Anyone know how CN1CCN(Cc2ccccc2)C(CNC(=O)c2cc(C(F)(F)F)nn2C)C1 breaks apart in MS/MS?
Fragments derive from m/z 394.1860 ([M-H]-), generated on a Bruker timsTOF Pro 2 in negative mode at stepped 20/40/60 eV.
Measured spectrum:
# HIGH [30-100%]
149.033 [C5H4F3N2-]; 394.187 [C19H23F3N5O-]; 79.031
# MID [5-30%]
68.997 [CF3-]; 64.008
# LOW [0-5%]
129.026 [C5H3F2N2-]
CCS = 197.2
